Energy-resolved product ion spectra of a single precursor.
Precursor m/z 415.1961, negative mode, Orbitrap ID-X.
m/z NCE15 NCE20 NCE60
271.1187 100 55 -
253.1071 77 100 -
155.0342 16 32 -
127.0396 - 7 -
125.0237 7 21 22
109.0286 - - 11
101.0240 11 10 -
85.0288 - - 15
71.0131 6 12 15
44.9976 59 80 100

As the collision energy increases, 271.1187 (C13H19O6-) gives way to 44.9976 (CHO2-) as the dominant ion.
ADDUCT: [M+HCOO]-
FORMULA: C19H30O7
SMILES: OC1OC(C2COC3(CCCCC3)O2)C2OC3(CCCCC3)OC2C1O
